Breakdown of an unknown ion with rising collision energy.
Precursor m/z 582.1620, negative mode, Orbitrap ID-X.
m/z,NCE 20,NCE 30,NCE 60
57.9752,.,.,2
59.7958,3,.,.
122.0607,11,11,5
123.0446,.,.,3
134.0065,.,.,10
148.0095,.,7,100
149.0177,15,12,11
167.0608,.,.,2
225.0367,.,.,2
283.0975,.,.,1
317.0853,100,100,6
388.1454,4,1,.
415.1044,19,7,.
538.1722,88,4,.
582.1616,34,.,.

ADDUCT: [M-H]-
FRAGMENTS: 538.1722 C30H28N5OS2-, 415.1044 C23H19N4S2-, 149.0177 C7H5N2S-, 148.0095 C7H4N2S-, 134.0065 C7H4NS-, 122.0607 C7H8NO-
FORMULA: C31H29N5O3S2
SMILES: NCc1ccc(OCCCc2sc(-c3ccc4c(c3)C(=NNc3nc5ccccc5s3)CCC4)nc2C(=O)O)cc1
